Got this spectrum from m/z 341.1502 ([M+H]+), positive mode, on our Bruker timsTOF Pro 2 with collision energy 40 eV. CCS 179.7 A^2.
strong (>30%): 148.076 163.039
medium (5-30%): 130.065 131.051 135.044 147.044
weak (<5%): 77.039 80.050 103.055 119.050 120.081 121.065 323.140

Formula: C19H20N2O4. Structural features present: carboxylic acid, amide, benzene ring, pyridine. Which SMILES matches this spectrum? Cc1cc(C(=O)O)cc(C(=O)N(C)C2CCOC2c2cccnc2)c1.
